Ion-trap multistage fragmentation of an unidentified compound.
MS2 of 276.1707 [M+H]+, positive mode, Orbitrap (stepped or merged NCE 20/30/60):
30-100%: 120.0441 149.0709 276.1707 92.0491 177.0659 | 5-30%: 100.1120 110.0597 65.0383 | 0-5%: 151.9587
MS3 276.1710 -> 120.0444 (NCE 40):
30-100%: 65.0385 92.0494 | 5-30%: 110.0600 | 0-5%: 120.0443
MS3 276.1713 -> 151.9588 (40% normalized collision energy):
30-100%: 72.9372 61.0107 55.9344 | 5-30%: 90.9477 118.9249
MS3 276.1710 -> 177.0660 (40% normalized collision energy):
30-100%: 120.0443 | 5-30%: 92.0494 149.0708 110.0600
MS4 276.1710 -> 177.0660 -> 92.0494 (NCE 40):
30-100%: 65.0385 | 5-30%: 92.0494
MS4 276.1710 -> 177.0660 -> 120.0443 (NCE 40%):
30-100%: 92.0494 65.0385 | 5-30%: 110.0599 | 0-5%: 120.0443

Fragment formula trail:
C15H22N3O2+ -(C8H16N2O)-> C7H6NO+
C15H22N3O2+ -(C6H13N)-> C9H9N2O2+ -(C3H3NO2)-> C6H6N+
C15H22N3O2+ -(C6H13N)-> C9H9N2O2+ -(C2H3NO)-> C7H6NO+
1. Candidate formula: C15H21N3O2
2. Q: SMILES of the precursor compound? Cc1ncccc1C(=O)NCC(=O)NC1CCCCC1
